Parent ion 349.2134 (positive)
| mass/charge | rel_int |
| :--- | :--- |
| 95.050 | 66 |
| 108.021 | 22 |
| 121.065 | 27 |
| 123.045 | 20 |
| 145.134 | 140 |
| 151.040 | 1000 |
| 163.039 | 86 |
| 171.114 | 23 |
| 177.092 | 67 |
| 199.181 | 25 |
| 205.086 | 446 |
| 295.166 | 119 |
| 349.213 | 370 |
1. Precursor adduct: [M+H]+
2. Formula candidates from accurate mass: C12H25F5N6 (+0.1 ppm), C19H28N2O4 (+3.5 ppm), C14H29ClN6O2 (+5.9 ppm); 30 CHNOPSFCl formulas within 10 ppm
3. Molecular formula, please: C19H28N2O4
4. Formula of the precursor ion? C19H29N2O4+
5. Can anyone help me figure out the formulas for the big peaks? 295.166 C15H23N2O4+, 205.086 C12H13O3+, 177.092 C11H13O2+, 163.039 C9H7O3+, 151.040 C8H7O3+, 145.134 C7H17N2O+, 95.050 C6H7O+
6. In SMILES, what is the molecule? O=C(c1ccc(OC)cc1OCC1CC1)N1CCOC(CN(C)C)C1
7. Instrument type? Bruker timsTOF Pro 2
8. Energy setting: 20/40/60 eV combined
9. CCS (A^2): 183.7
